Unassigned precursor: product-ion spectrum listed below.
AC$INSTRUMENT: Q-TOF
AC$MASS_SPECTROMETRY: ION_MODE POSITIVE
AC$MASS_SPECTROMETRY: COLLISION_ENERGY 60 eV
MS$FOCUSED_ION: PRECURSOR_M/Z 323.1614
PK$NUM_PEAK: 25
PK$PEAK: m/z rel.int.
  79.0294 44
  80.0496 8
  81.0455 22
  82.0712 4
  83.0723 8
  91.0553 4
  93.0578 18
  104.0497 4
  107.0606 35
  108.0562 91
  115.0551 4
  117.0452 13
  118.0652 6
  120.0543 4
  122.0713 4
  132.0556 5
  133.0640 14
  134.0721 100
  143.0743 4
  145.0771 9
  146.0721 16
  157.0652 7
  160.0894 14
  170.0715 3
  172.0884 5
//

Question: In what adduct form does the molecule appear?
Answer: [M+H]+
Question: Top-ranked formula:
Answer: C17H18N6O
Question: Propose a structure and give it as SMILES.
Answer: O=C(Nc1ccc2c[nH]nc2c1)C1CCN(c2cnccn2)CC1
Question: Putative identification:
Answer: N-(2H-indazol-6-yl)-1-(pyrazin-2-yl)piperidine-4-carboxamide
